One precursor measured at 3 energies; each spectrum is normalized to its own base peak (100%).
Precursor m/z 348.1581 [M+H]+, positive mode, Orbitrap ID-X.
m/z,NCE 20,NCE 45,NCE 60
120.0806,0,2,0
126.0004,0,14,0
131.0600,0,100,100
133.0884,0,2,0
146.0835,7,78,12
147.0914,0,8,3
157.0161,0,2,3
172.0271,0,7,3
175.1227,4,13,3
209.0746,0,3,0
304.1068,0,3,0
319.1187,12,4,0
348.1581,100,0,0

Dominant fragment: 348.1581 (C17H23ClN5O+) at low energy, 131.0600 (C8H7N2+) at high energy.
Fragments	319.1187 C15H18ClN5O+, 175.1227 C11H15N2+, 146.0835 C9H10N2+, 131.0600 C8H7N2+
Formula	C17H22ClN5O
Smiles	CCN(CC)c1ccc(C=NNC(=O)c2c(Cl)c(C)nn2C)cc1
